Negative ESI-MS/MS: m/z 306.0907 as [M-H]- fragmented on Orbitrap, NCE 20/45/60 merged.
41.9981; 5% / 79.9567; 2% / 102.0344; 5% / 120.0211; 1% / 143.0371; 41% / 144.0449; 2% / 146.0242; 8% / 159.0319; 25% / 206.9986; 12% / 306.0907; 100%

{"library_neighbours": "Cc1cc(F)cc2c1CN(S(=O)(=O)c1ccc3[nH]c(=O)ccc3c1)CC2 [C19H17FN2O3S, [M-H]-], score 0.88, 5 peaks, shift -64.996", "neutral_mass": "307.0991", "formula": "C14H17N3O3S", "fragments": "206.9986 C9H5NO3S-, 41.9981 CNO-", "class": "Isoquinolines and derivatives / Isoquinolones and derivatives", "smiles": "O=c1[nH]ccc2c(S(=O)(=O)N3CCCNCC3)cccc12", "name": "Hydroxyfasudil"}
